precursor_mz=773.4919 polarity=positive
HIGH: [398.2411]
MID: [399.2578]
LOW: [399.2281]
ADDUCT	[2M+Na]+
FORMULA	C21H33N3O3
PRECURSOR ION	C42H66N6NaO6+
INSTRUMENT	Bruker timsTOF Pro 2
COLLISION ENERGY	60 eV
CCS	284.3
